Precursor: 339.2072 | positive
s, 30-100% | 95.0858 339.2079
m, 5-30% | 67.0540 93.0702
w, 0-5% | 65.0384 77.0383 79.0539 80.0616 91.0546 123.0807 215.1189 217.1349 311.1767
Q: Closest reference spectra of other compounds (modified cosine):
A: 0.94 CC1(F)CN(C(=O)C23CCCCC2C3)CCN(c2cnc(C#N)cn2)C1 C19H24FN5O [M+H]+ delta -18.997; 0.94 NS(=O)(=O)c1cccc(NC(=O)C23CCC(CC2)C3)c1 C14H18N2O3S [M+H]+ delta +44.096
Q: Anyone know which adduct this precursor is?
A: [M+H]+
Q: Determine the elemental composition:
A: C21H26N2O2
Q: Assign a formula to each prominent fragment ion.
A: 95.0858 C7H11+, 93.0702 C7H9+, 67.0540 C5H7+
Q: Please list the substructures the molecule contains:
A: amide, benzene ring, piperidine
Q: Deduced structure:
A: N1(C(=O)C2(CC=C)CCC2)CCC(c2nc3cccc(C)c3o2)CC1
Q: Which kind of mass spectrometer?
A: Bruker timsTOF Pro 2
Q: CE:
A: stepped 20/40/60 eV
Q: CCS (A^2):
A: 181.3
